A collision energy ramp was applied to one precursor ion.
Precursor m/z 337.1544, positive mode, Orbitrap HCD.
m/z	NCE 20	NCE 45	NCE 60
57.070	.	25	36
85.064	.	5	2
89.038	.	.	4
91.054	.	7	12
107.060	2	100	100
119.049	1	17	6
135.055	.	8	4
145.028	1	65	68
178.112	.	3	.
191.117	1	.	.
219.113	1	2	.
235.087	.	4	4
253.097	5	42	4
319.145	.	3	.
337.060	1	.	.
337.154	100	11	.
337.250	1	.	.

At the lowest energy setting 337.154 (C20H21N2O3+) is the base peak; at the highest, 107.060 (C6H7N2+) is.
adduct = [M+H]+
fragments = 253.097 C15H13N2O2+, 145.028 C9H5O2+, 119.049 C8H7O+, 107.060 C6H7N2+, 91.054 C7H7+, 57.070 C4H9+
formula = C20H20N2O3
smiles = CC(C)CC(=O)Nc1ccc(NC(=O)c2cc3ccccc3o2)cc1
